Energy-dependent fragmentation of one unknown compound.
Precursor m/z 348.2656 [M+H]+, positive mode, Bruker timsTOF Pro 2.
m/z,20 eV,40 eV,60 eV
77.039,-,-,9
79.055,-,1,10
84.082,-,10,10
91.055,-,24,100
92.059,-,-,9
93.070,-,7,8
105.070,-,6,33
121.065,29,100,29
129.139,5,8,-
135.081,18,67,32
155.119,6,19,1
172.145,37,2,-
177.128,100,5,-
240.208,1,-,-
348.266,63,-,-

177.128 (C12H17O+) dominates at low energy and 91.055 (C7H7+) at high energy.
- Which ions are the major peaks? 177.128 C12H17O+, 172.145 C8H18N3O+, 155.119 C8H15N2O+, 121.065 C8H9O+, 105.070 C8H9+, 91.055 C7H7+, 84.082 C5H10N+
- Identify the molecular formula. C20H33N3O2
- Resolved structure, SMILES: COc1ccccc1C(NC(=O)N1CCC(CN(C)C)C1)C(C)(C)C
